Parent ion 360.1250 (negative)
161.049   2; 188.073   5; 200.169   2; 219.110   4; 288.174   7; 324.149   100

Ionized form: [M+Cl]-. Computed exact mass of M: 325.1557. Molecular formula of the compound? C16H24ClN3O2. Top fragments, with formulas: 324.149 C16H23ClN3O2-; 288.174 C16H22N3O2-; 188.073 C11H10NO2-. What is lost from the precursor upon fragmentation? ClH (hydrogen chloride) to 324.149. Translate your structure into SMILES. CC(CCN1CCN(C)CC1)NC(=O)c1cc(O)ccc1Cl. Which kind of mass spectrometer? Bruker timsTOF Pro 2. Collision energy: 40 eV. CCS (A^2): 256.2.
